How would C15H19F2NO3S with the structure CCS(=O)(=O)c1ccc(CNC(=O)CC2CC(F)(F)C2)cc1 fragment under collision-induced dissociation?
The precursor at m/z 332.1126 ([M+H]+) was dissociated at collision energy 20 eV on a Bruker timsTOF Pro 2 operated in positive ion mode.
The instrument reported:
BEGIN PEAKS
peak(106.065, 79)
peak(107.050, 70)
peak(183.048, 100)
peak(312.104, 71)
END PEAKS
Ion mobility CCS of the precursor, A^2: 176.4
